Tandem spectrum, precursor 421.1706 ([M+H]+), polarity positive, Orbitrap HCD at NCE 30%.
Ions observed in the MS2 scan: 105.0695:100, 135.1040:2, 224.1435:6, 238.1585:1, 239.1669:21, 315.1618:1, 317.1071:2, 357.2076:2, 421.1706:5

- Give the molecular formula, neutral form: C23H24N4O2S
- Which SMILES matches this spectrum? Cc1ccccc1CN(c1ccc(C(C)C)cc1)S(=O)(=O)c1cccn2cnnc12
